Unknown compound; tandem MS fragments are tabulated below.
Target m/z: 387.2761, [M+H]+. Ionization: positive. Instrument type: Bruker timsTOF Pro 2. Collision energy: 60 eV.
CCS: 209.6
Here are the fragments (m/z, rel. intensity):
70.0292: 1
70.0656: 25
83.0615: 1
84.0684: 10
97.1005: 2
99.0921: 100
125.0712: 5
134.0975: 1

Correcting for [M+H]+, the parent compound comes out at 387.2761 - 1.0073 = 386.2688 Da.
formula_candidates=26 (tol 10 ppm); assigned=C22H34N4O2; error=+1.7 ppm; rdbe=8
Explaining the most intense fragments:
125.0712 C6H9N2O+, loss of C16H26N2O
99.0921 C5H11N2+, loss of C17H24N2O2
84.0684 C4H8N2+, loss of C18H27N2O2
70.0656 C4H8N+, loss of C18H27N3O2
The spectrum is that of 4-{[(2-ethylphenyl)carbamoyl]methyl}-N-(4-methylcyclohexyl)piperazine-1-carboxamide, C22H34N4O2, SMILES CCc1ccccc1NC(=O)CN1CCN(C(=O)NC2CCC(C)CC2)CC1.
